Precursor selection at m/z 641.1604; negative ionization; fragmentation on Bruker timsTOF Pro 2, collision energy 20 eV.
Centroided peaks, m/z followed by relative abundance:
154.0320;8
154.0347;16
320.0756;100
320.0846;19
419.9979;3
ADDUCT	[2M-H]-
FORMULA	C16H16FNO3S
NAME	3-[(4,5-dimethylthiophen-2-yl)formamido]-2-(4-fluorophenyl)propanoic acid
SMILES	Cc1cc(C(=O)NCC(C(=O)O)c2ccc(F)cc2)sc1C
